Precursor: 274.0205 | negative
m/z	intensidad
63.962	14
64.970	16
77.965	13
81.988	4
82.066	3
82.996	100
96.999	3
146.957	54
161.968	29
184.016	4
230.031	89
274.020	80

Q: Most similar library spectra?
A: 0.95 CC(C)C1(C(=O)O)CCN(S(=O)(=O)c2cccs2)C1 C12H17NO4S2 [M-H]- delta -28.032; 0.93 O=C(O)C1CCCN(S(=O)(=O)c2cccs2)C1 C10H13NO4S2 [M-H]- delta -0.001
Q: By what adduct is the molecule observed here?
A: [M-H]-
Q: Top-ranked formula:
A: C10H13NO4S2
Q: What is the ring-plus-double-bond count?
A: 5
Q: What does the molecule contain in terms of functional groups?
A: carboxylic acid; sulfonamide; piperidine; thiophene
Q: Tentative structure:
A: O=C(O)C1CCN(S(=O)(=O)c2cccs2)CC1
Q: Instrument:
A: Orbitrap ID-X
Q: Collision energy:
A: merged NCE 20/30/60
